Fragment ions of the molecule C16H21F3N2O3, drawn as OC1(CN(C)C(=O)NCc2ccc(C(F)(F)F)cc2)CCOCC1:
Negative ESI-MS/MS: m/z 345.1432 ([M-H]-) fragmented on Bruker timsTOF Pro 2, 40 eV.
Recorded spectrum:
masses = [84.0442, 86.0610, 96.0817, 98.0607, 126.0913, 142.0867, 144.1026, 145.0269, 152.0294, 168.1006, 172.0381, 180.0211, 180.0253, 200.0331, 225.0834, 245.0910]
heights = [2, 100, 3, 6, 7, 6, 27, 70, 4, 3, 5, 4, 5, 30, 4, 5]
Collision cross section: 188.2
